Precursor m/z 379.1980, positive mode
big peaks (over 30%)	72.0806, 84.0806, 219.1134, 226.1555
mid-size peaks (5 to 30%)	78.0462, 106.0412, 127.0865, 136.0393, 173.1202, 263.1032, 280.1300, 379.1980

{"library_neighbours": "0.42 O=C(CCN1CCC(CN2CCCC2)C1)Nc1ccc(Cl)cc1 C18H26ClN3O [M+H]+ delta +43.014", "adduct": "[M+H]+", "candidate_formulas": "C17H32FN2O2PS (+0.3 ppm), C18H26N4O5 (+1.1 ppm), C15H27FN4O6 (-2.0 ppm), C19H27FN4OS (+4.7 ppm); 34 CHNOPSFCl formulas within 5 ppm", "formula": "C18H26N4O5", "precursor_ion": "C18H27N4O5+", "class": "Amino acids, peptides, and analogues", "smiles": "NC(CCCCNC(=O)OCc1ccc([N+](=O)[O-])cc1)C(=O)N1CCCC1", "instrument": "Orbitrap ID-X", "collision_energy": "stepped or merged NCE 20/30/60"}
